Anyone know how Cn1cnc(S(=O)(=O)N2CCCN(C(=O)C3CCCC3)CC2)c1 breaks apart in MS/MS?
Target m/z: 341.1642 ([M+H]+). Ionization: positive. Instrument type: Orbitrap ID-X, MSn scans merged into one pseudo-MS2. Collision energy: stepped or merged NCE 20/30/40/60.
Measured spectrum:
245.1069,100|83.0602,36|69.0696,27|341.1632,24|99.0916,18|70.0650,10
163.0172,10|58.0651,9|44.0495,8|68.0494,7|42.0339,6|56.0494,5
188.0489,4|163.0535,4|85.0759,4|91.0540,3|97.0644,3|129.0116,3
81.0446,3|174.0333,2
